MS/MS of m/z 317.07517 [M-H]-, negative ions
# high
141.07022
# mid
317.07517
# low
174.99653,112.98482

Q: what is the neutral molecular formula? C19H14N2OS
SMILES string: O=C(Cc1cccc2ccccc12)Nc1ccc2scnc2c1
MS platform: Orbitrap ID-X
Energy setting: merged NCE 20/30/60
